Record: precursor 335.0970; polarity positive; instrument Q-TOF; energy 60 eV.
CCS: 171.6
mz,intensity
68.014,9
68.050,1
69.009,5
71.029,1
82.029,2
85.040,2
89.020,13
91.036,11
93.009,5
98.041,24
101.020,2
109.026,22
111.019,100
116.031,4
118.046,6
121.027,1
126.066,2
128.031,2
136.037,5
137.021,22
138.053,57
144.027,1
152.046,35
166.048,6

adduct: [M+H]+
formula: C12H13F3N4O4
smiles: COc1cc(NC(=O)N2CC(C(=O)O)C(C(F)(F)F)C2)ncn1
